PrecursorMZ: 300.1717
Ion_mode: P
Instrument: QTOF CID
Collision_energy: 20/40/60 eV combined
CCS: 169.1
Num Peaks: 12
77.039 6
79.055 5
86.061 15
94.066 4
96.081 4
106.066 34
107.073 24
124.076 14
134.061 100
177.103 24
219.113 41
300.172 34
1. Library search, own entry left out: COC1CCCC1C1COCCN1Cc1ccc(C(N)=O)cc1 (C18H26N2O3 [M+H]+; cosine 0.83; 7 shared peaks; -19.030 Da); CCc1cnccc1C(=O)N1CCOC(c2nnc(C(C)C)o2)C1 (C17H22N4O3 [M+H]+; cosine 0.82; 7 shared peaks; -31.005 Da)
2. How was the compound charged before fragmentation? [M+H]+
3. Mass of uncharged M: 299.1634
4. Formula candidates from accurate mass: C17H21N3O2 (+3.5 ppm), C11H23F2N3O4 (-4.1 ppm), C12H21F4N3O (+7.8 ppm); 22 CHNOPSFCl formulas within 10 ppm
5. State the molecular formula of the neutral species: C17H21N3O2
6. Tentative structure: c1nc(C)ccc1CC(=O)N1CCOCC1c1cccn1C
